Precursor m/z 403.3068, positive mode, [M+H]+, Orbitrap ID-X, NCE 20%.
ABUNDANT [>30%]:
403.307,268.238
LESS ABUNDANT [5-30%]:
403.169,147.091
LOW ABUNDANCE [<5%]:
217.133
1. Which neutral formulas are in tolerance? C23H38N4O2 (+0.1 ppm), C13H36F2N10O2 (+1.1 ppm), C22H42O6 (+3.4 ppm), C21H43N2O3P (-4.0 ppm), C22H43ClN2O2 (-4.4 ppm); 11 CHNOPSFCl formulas within 5 ppm
2. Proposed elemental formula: C23H38N4O2
3. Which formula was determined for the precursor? C23H39N4O2+
4. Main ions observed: 268.238 C15H30N3O+, 217.133 C13H17N2O+, 147.091 C9H11N2+
5. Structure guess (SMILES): Cc1[nH]c(C(=O)N2CCC(CC(=O)NCCN3CCCCCC3)CC2)c(C)c1C
